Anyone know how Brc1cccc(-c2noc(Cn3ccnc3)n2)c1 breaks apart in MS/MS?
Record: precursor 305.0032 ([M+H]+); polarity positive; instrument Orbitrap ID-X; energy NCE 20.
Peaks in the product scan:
high [>30%]: 305.003. mid [5-30%]: 81.044. low [<5%]: 208.971.
